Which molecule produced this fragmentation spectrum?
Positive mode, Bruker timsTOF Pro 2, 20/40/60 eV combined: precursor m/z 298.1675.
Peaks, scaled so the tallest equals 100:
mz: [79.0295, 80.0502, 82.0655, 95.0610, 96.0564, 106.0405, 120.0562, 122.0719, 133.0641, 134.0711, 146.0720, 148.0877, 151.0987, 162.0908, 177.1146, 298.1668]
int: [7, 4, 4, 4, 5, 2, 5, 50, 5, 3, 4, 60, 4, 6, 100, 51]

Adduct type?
[M+H]+
MolecularFormula:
C16H19N5O
Functional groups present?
amide, tertiary amine, benzene ring, piperazine, pyrimidine
Structure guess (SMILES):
O=C(CN1CCN(c2ncccn2)CC1)Nc1ccccc1
